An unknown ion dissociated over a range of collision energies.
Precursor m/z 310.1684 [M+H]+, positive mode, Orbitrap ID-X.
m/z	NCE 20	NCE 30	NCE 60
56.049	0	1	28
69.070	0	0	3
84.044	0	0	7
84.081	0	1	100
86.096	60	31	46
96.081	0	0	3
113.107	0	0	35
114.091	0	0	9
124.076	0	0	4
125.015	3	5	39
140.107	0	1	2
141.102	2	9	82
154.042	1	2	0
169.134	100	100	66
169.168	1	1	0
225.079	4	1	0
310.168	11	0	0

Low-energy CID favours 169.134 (C9H17N2O+), whereas high-energy CID favours 84.081 (C5H10N+).
Question: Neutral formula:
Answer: C16H24ClN3O
Question: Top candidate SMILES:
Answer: NC(CCNCc1ccc(Cl)cc1)C(=O)N1CCCCC1
